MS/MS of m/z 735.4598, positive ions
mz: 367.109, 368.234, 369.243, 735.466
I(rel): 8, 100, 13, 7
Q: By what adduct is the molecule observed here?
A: [2M+H]+
Q: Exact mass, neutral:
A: 367.2260
Q: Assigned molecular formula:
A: C22H29N3O2
Q: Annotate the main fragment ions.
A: 368.234 C22H30N3O2+
Q: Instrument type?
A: Bruker timsTOF Pro 2
Q: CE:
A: 20 eV
Q: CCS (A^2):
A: 275.2
